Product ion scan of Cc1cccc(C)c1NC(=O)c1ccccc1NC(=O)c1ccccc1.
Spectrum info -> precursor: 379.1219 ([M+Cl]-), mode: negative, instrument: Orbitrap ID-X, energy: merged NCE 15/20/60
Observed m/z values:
m/z | int | ion
:-: | :-: | :-:
120.0812 | 491 | C8H10N-
194.0606 | 24 | C13H8NO-
196.0757 | 72 | 
343.1450 | 1000 | C22H19N2O2-
